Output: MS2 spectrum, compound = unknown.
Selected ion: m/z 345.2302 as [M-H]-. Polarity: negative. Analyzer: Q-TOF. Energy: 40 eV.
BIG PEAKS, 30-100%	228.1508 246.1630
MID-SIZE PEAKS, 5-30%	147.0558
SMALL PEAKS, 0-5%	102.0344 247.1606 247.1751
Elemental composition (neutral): C19H30N4O2. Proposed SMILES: c1ccc(N2CCCCCC2)c(NCC(=O)NC(=O)NCC(C)C)c1. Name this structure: 1-(2-{[2-(azepan-1-yl)phenyl]amino}acetyl)-3-(2-methylpropyl)urea.
